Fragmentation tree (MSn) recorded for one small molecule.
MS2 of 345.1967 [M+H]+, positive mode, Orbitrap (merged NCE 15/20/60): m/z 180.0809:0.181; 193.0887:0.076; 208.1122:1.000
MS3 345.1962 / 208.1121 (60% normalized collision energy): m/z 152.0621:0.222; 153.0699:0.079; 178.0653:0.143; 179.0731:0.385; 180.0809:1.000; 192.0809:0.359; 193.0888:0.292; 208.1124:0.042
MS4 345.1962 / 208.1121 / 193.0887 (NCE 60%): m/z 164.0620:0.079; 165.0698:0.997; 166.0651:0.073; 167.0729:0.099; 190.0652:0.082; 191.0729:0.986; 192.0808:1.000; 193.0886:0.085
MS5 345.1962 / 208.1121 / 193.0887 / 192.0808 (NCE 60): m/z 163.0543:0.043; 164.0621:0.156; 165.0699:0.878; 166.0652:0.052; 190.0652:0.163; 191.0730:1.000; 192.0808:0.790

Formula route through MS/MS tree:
C23H25N2O+, minus C8H11NO gives C15H14N+, minus CH3 gives C14H11N+, minus H gives C14H10N+
Best-fit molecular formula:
C23H24N2O
Annotated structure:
CCn1c2ccccc2c2cc(CNCc3ccccc3OC)ccc21
Name:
HLCL-61
